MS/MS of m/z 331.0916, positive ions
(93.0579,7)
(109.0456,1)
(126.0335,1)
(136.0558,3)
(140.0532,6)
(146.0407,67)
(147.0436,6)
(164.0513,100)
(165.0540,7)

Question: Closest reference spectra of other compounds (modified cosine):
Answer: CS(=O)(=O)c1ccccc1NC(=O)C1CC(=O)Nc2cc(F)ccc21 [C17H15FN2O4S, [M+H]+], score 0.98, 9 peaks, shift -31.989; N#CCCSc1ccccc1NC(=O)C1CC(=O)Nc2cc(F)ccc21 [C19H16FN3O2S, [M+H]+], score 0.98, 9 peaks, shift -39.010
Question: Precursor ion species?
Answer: [M+H]+
Question: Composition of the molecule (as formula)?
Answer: C17H15FN2O2S
Question: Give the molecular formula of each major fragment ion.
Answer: 164.0513 C9H7FNO+, 146.0407 C9H5FN+, 140.0532 C7H10NS+, 136.0558 C8H7FN+
Question: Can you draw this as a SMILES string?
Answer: CSc1ccccc1NC(=O)C1CC(=O)Nc2cc(F)ccc21
Question: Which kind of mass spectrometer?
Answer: Bruker timsTOF Pro 2
Question: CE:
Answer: 40 eV
Question: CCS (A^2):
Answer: 174.2
